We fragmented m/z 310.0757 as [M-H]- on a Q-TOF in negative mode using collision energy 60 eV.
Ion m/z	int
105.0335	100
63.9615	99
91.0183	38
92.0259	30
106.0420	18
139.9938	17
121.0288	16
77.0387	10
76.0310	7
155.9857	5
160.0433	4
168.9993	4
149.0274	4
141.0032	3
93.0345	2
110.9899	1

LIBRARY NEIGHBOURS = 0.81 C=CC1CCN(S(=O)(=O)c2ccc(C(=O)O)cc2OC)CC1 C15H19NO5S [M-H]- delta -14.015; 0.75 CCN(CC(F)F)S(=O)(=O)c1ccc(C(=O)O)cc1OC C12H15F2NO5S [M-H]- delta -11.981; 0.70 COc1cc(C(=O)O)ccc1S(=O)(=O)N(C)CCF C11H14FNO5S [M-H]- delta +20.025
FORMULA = C14H17NO5S
FRAGMENTS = 106.0420 C7H6O-, 105.0335 C7H5O-, 92.0259 C6H4O-, 91.0183 C6H3O-, 63.9615 O2S-
SMILES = C=CCN(C1CC1)S(=O)(=O)c1ccc(C(=O)O)cc1OC
